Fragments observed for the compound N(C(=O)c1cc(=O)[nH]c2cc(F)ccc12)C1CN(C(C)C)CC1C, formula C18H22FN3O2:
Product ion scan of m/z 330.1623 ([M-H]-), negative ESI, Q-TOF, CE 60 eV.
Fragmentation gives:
(114.0349, 27)
(134.0412, 69)
(142.0304, 29)
(162.0364, 100)
(245.0708, 2)
CCS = 188.0
